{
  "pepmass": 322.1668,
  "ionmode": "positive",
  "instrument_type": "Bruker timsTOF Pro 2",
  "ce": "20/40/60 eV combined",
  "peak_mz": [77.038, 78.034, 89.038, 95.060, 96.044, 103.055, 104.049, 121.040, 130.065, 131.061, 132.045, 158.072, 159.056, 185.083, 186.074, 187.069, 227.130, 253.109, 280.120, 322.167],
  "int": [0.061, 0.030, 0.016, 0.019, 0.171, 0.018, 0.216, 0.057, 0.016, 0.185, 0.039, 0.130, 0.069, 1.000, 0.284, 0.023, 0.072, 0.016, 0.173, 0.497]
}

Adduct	[M+H]+
Formula	C18H19N5O
Precursor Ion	C18H20N5O+
Diagnostic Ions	77.038 = phenyl
Groups	amide; benzene ring; pyridine
Name	3-methyl-N-(propan-2-yl)-N-(pyridin-3-yl)-4-(1H-1,2,4-triazol-1-yl)benzamide
Smiles	Cc1cc(C(=O)N(c2cccnc2)C(C)C)ccc1-n1cncn1
